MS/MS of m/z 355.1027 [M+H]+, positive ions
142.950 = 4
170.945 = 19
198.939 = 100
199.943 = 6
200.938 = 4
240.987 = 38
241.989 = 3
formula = C16H23BrN2O2
smiles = CC(C)Oc1cc(Br)cc(C(=O)N2CCC(N)CC2C)c1
instrument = Bruker timsTOF Pro 2
collision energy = 40 eV
